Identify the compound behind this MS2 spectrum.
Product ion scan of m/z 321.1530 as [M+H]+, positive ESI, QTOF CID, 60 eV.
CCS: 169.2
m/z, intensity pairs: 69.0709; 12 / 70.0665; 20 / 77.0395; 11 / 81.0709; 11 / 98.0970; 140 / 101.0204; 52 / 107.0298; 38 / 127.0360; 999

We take [M+H]+, so the intact neutral weighs 321.1530 - 1.0073 = 320.1457 Da.
The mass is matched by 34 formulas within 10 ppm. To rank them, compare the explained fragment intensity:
C13H19F3N4O2 -0.9 ppm, 100%
C14H23F2N2O2P -2.5 ppm, 100%
C16H18F2N4O +2.7 ppm, 100%
C15H23ClF2N2O -3.0 ppm, 100%
C9H15F3N10 +7.5 ppm, 100%
Both C16H18F2N4O and C9H15F3N10 account for the product ions equally. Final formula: C16H18F2N4O (+2.7 ppm, RDBE 9).
Fragment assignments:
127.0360 C7H5F2+, loss of C9H14N4O
98.0970 C6H12N+, loss of C10H7F2N3O
This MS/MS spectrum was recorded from c1ncn(CC2CCCN(C(=O)Cc3c(F)cccc3F)C2)n1, which has the formula C16H18F2N4O.
